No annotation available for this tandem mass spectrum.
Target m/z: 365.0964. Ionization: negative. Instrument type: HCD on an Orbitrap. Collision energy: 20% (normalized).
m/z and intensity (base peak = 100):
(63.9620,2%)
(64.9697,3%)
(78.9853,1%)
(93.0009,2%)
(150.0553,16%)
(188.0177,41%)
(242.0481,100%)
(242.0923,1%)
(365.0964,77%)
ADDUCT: [M-H]-
NEUTRAL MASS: 366.1050
PRECURSOR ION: C17H18FN2O4S-
FRAGMENTS: 242.0481 C10H12NO4S-, 64.9697 HO2S-
FORMULA: C17H19FN2O4S
RDBE: 9
GROUPS: amide, methoxy, sulfonamide, benzene ring, aryl fluoride
SMILES: COc1cccc(C(=O)NCCS(=O)(=O)NCc2ccc(F)cc2)c1
